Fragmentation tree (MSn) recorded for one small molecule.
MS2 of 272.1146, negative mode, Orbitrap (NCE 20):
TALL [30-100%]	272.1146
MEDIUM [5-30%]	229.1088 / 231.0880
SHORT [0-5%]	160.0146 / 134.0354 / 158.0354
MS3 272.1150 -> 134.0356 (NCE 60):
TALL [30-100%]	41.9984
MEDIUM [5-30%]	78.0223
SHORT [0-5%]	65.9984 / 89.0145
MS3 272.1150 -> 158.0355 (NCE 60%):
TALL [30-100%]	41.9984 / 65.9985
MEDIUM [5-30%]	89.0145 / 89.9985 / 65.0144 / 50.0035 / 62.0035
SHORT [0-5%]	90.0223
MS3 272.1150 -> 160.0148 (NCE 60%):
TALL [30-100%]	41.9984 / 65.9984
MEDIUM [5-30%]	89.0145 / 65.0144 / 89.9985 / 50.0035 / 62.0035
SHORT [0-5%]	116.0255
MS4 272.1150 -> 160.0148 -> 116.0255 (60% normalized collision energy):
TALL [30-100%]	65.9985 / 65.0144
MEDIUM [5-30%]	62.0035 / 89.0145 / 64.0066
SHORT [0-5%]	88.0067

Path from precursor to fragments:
C13H14N5O2- -(C7H10N2O)-> C6H4N3O-
C13H14N5O2- -(C5H10N2O)-> C8H4N3O-
Question: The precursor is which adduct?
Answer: [M-H]-
Question: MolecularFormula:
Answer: C13H15N5O2
Question: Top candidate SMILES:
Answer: Cc1noc(-c2ccc(NC(=O)N3CCCC3)cn2)n1
